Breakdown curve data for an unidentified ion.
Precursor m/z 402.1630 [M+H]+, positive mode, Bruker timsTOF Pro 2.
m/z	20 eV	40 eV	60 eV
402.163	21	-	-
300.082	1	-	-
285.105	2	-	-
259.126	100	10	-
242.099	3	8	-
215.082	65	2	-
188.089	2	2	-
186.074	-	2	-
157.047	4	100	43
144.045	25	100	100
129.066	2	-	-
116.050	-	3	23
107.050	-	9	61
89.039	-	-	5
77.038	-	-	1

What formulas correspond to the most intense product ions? 259.126 C12H17F2N2O2+, 157.047 C8H7F2O+, 116.050 C8H6N+, 107.050 C7H7O+. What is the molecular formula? C21H21F2N3O3. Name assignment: N-{[4-(difluoromethoxy)phenyl]methyl}-3-[(1H-indol-3-yl)formamido]-N-methylpropanamide. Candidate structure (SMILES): CN(Cc1ccc(OC(F)F)cc1)C(=O)CCNC(=O)c1c[nH]c2ccccc12.
